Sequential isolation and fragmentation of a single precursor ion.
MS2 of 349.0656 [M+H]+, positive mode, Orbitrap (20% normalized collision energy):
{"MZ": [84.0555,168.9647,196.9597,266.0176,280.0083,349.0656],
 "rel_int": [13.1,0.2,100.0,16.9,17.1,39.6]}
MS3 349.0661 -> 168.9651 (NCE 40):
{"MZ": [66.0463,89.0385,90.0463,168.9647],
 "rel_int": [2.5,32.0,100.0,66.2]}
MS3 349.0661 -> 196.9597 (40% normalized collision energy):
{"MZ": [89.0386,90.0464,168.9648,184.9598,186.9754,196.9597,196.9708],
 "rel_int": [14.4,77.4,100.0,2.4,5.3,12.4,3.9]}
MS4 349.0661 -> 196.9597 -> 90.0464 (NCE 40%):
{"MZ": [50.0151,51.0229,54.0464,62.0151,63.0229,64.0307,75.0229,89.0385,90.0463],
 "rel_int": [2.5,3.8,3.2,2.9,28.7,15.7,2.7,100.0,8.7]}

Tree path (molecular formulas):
C15H18BrN4O+ -(C8H12N4O)-> C7H6Br+
C15H18BrN4O+ -(C7H12N4)-> C8H6BrO+ -(CBrO)-> C7H6+
Which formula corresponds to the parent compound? C15H17BrN4O
Enter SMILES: Cc1ccc(Br)cc1C(=O)N1CCCC1c1nncn1C
